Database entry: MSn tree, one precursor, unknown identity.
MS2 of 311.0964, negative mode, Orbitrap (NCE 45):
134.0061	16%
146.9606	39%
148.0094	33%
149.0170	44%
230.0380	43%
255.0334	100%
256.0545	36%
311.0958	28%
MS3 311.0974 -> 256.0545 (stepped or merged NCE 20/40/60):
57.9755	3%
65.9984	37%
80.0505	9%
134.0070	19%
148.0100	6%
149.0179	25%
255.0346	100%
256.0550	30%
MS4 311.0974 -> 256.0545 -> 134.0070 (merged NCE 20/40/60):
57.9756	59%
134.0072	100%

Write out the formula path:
C16H15N4OS- -(C3H5N)-> C13H10N3OS- -(C6H6N2O)-> C7H4NS-
1. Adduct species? [M-H]-
2. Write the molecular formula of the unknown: C16H16N4OS
3. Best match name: (4Z)-2-(1,3-benzothiazol-2-yl)-4-[1-(cyclopropylamino)ethylidene]-5-methyl-2,4-dihydro-3H-pyrazol-3-one
4. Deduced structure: CC(=NC1CC1)c1c(C)[nH]n(-c2nc3ccccc3s2)c1=O
